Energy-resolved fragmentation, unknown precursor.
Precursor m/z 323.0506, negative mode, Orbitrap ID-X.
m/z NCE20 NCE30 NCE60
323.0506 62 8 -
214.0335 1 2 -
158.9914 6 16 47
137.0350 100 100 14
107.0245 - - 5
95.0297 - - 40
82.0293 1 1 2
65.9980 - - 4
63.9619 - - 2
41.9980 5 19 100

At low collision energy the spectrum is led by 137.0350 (C6H5N2O2-); at high energy, 41.9980 (CNO-) takes over.
{"adduct": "[M-H]-", "fragments": "137.0350 C6H5N2O2-, 95.0297 C6H4F-, 41.9980 CNO-", "formula": "C14H13FN2O4S", "smiles": "Cc1cc(C(=O)N2CC(S(=O)(=O)c3ccc(F)cc3)C2)no1"}
